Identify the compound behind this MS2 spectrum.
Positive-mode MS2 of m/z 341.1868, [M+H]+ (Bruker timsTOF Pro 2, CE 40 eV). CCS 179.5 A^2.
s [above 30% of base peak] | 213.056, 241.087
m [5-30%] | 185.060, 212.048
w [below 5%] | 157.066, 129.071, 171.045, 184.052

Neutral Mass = 340.1787
Precursor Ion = C20H25N2O3+
Fragments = 241.087 C15H13O3+; 213.056 C13H9O3+; 185.060 C12H9O2+
Formula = C20H24N2O3
Rdbe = 10
Groups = amide, primary amine, benzene ring, pyrrolidine
Smiles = CCOc1ccccc1Oc1ccccc1C(=O)N1CCC(CN)C1
